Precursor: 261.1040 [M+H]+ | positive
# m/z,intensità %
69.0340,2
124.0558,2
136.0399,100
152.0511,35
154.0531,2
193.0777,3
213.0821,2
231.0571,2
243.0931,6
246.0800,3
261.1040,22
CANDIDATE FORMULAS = C16H17ClO (-0.3 ppm), C14H13FN2O2 (+2.4 ppm), C9H13F5N2O (+7.4 ppm); 22 CHNOPSFCl formulas within 10 ppm
FORMULA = C14H13FN2O2
NEUTRAL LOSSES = H2O (water) to 243.0931
RDBE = 9
SMILES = c1(NC(=O)c2cc(C3CC3)on2)cc(F)ccc1C
INSTRUMENT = Bruker timsTOF Pro 2
COLLISION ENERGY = 20 eV
CCS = 159.2
